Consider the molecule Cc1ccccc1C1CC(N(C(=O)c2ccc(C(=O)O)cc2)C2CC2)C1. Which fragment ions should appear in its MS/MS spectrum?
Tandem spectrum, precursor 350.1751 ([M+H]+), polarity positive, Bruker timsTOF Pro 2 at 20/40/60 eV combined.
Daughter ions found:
-----
145.1021;100 "C11H13+"
149.0246;72 "C8H5O3+"
105.0705;34 "C8H9+"
130.0784;27 "C10H10+"
117.0706;17 "C9H9+"
129.0706;13 "C10H9+"
115.0549;12 "C9H7+"
121.0295;12 "C7H5O2+"
-----
